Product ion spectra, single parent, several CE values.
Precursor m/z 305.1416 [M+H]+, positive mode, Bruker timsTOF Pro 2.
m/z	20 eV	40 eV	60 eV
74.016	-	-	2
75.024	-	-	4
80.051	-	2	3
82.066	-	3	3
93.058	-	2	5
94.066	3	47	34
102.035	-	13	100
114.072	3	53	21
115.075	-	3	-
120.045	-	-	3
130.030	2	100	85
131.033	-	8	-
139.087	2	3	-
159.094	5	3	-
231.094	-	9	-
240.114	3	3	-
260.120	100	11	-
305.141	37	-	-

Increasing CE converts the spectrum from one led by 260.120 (C14H15FN3O+) to one led by 102.035 (C4H5FNO+).
{"fragments": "260.120 C14H15FN3O+, 114.072 C6H9FN+, 102.035 C4H5FNO+", "formula": "C15H17FN4O2", "smiles": "N#Cc1ccc(C(=O)NCC2CC(F)CN2CC(N)=O)cc1", "name": "N-{[(2S,4S)-1-(carbamoylmethyl)-4-fluoropyrrolidin-2-yl]methyl}-4-cyanobenzamide"}
